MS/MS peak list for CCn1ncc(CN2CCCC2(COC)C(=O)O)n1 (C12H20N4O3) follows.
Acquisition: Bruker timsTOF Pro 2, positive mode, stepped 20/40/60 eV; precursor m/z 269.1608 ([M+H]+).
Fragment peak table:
82.0406 276
98.0605 33
110.0719 999
113.0842 30
114.0921 69
128.0713 31
158.0818 22
191.1301 23
193.1457 22
223.1560 560
237.1351 334
269.1610 439
CCS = 159.5
